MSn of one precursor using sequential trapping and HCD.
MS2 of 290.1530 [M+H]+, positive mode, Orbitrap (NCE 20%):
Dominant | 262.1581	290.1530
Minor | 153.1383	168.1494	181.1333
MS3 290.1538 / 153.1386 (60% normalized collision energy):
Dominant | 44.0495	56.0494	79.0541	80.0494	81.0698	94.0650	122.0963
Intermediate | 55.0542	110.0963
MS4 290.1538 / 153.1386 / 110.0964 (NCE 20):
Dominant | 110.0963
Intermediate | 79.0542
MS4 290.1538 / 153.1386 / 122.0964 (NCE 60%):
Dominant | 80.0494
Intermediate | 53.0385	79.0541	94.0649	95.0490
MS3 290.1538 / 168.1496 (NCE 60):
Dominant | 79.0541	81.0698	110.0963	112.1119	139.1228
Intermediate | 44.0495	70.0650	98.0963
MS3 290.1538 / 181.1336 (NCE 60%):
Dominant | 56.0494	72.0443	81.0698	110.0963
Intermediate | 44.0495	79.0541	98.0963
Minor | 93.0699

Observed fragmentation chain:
C12H24N3O3S+, minus C3H7NO3S gives C9H17N2+, minus C2H5N gives C7H12N+
C12H24N3O3S+, minus C3H7NO3S gives C9H17N2+, minus CH5N gives C8H12N+
C12H24N3O3S+, minus C3H6O3S gives C9H18N3+
C12H24N3O3S+, minus C2H7NO2S gives C10H17N2O+
Formula: C12H23N3O3S
Smiles: CCS(=O)(=O)NCCN1CC(=O)NC2CCCCC21
